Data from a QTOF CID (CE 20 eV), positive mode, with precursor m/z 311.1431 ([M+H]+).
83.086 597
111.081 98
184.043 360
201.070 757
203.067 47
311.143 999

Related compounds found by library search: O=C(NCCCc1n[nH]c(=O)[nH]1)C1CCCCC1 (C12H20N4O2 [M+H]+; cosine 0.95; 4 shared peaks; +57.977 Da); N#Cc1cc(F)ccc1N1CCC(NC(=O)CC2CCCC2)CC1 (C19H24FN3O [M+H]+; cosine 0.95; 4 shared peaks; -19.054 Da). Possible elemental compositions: C15H22N2O3S (+2.3 ppm), C14H24ClFO4 (+3.6 ppm), C18H18F4 (+4.4 ppm), C11H22N2O8 (-5.8 ppm), C17H23ClO3 (+7.3 ppm); 35 CHNOPSFCl formulas within 10 ppm. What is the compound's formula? C15H22N2O3S. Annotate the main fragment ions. 201.070 C8H13N2O2S+; 184.043 C8H10NO2S+; 111.081 C7H11O+; 83.086 C6H11+. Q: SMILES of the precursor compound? O=C(OCC)c1sc(CNC(=O)C2CCCCC2)nc1C.
